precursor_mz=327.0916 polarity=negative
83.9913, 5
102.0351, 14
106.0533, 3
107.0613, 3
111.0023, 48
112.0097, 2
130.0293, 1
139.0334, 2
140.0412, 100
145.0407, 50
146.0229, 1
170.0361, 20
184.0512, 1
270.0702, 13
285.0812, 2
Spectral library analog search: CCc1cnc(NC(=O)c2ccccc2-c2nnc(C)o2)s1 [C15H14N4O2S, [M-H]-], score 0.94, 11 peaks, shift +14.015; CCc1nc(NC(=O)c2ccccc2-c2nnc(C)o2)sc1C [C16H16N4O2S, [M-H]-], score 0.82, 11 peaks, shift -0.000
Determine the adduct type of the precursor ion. [M-H]-
Which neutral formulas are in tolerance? C14H18FN2O4P (+0.2 ppm), C16H16N4O2S (-1.6 ppm), C16H13FN4O3 (+5.2 ppm), C7H16F4N4O6 (-5.2 ppm); 69 CHNOPSFCl formulas within 10 ppm
What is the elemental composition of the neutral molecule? C16H16N4O2S
Parent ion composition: C16H15N4O2S-
Identify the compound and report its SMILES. CCCc1cnc(NC(=O)c2ccccc2-c2nnc(C)o2)s1
Instrument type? Bruker timsTOF Pro 2
Which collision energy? 40 eV
Collision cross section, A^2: 179.2
